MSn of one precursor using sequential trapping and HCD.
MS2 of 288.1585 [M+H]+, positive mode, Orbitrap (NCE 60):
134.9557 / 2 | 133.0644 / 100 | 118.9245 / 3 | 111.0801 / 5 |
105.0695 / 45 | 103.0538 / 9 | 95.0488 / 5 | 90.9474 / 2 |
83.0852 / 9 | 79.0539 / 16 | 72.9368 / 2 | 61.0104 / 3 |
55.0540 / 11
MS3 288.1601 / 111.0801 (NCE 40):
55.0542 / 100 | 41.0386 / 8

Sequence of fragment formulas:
C17H22NO3+, minus C10H11NO2 gives C7H11O+
1. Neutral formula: C17H21NO3
2. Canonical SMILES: O=C(NCc1cccc2c1OCC2)C12CCCC1OCC2
